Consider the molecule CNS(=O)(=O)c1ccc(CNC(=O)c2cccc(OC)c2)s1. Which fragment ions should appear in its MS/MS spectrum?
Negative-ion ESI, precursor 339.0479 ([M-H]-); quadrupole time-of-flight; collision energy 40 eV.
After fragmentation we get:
```
64.970		5
80.981		13
93.998		25
136.039		5
150.057		100
175.984		26
228.013		5
232.043		3
```
